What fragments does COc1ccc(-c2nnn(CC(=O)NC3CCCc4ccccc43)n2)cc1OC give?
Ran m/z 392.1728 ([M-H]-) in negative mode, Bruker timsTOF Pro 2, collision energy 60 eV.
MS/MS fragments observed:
(102.0353 : 100) C7H4N-; (134.0365 : 37); (133.0167 : 31) C5HN4O-; (147.0317 : 16) C6H3N4O-; (147.0351 : 6); (132.0081 : 6); (162.0432 : 5); (104.0141 : 4)
CCS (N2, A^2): 203.0
